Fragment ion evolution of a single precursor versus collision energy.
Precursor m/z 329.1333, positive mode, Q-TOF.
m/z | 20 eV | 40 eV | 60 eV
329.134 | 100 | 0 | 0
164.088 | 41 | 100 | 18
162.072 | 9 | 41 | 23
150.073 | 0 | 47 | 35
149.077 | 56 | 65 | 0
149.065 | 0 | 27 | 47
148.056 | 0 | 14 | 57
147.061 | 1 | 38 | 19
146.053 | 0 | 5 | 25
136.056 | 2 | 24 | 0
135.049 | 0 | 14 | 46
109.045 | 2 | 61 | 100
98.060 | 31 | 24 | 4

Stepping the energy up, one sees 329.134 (C15H22FN2O3S+) lose its lead to 109.045 (C7H6F+).
What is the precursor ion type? [M+H]+. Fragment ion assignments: 164.088 C10H11FN+, 162.072 C10H9FN+, 149.077 C10H10F+, 148.056 C9H7FN+, 147.061 C10H8F+, 146.053 C10H7F+, 136.056 C8H7FN+, 109.045 C7H6F+. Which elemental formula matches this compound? C15H21FN2O3S. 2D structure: CC1CN(S(=O)(=O)N2CCc3ccc(F)cc3C2C)CCO1.
